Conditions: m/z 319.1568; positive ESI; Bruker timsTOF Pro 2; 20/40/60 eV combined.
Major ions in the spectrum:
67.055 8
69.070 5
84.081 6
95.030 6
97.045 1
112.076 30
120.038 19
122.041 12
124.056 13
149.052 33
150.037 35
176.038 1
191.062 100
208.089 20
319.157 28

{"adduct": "[M+H]+", "formula": "C16H19FN4O2", "smiles": "Cc1nc(C(NC(=O)C2CCC(N)C2)c2ccccc2F)no1"}
